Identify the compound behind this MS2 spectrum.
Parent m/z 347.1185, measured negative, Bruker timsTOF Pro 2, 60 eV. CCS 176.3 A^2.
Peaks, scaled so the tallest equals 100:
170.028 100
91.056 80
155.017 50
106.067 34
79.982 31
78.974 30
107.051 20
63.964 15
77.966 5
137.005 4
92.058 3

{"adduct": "[M-H]-", "formula": "C16H20N4O3S", "smiles": "Cc1ccccc1S(=O)(=O)NC1CCC(=O)NC1c1ccnn1C"}
